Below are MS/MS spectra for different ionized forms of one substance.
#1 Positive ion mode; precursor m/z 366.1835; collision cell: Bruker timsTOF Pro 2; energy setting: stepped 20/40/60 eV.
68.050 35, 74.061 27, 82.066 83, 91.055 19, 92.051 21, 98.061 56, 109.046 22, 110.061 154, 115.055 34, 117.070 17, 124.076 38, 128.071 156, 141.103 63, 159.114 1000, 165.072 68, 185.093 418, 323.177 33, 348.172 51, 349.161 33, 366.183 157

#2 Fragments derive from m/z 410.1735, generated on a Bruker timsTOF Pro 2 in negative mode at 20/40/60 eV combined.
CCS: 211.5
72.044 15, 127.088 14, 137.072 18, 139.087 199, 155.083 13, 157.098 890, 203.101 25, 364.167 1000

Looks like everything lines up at 365.1762 from 366.1835 as [M+H]+, 365.1753 from 410.1735 as [M+HCOO]- neutral.
State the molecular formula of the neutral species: C18H24FN3O4. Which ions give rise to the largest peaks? from the [M+HCOO]- precursor, 364.167 C18H23FN3O4-, 157.098 C7H13N2O2-, 139.087 C7H11N2O-. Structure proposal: CNC(=O)CC1CN(C(=O)NCc2cccc(OC3CC3)c2F)CC1O.
